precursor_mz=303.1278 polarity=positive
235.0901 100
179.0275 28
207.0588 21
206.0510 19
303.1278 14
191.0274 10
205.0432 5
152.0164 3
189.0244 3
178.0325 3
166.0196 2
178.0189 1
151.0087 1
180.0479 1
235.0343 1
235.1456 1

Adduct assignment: [M+H]+
Q: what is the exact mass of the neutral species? 302.1201
Chemical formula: C15H18N4OS
Label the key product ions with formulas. 235.0901 C12H15N2OS+; 207.0588 C10H11N2OS+; 179.0275 C8H7N2OS+
SMILES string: c1(OCC)cccc2sc(NCCCn3ccnc3)nc12
Name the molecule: N-(3-(1H-imidazol-1-yl)propyl)-4-ethoxybenzo[d]thiazol-2-amine
Instrument: Orbitrap ID-X
CE: NCE 15/20/30/60 merged
